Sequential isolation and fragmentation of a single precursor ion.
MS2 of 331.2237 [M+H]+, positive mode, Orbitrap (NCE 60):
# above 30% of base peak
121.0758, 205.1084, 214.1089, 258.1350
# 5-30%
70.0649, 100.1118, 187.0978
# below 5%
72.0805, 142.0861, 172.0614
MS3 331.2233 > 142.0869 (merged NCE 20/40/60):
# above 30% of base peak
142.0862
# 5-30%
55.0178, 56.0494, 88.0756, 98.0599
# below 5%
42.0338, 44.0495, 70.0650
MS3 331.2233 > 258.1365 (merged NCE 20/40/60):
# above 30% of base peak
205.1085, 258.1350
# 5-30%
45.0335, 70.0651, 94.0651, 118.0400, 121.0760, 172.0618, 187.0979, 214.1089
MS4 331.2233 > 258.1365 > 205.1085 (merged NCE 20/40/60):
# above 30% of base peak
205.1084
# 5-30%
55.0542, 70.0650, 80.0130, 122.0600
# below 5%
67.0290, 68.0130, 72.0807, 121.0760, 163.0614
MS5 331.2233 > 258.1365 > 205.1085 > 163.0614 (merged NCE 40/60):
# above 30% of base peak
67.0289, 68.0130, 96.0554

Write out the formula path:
C17H27N6O+ -(C4H11N)-> C13H16N5O+ -(C3H3N)-> C10H13N4O+ -(C3H6)-> C7H7N4O+
1. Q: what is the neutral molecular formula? C17H26N6O
2. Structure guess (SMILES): CCN(CC)CCNC(=O)c1cc(N2CCCC2)n2nccc2n1
3. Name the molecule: N-[2-(DIETHYLAMINO)ETHYL]-7-(PYRROLIDIN-1-YL)PYRAZOLO[1,5-A]PYRIMIDINE-5-CARBOXAMIDE
